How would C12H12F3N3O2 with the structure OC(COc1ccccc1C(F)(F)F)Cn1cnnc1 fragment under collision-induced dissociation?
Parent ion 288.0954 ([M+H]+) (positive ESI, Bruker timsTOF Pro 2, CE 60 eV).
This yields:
70.0400=100 [C2H4N3+]
75.0231=9 [C6H3+]
77.0387=21 [C6H5+]
82.0399=19 [C3H4N3+]
95.0292=25
101.0387=12 [C8H5+]
103.0544=18 [C8H7+]
127.0357=31 [C7H5F2+]
133.0448=12
143.0305=9 [C7H5F2O+]
145.0263=22 [C7H4F3+]
149.0402=23
Ion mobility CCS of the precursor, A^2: 155.7
